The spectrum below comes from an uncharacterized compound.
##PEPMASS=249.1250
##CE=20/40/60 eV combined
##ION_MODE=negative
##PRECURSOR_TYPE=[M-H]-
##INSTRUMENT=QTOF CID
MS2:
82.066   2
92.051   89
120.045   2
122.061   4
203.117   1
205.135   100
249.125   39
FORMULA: C13H18N2O3
SMILES: Cc1cncc(C(=O)NC(CC(C)C)C(=O)O)c1
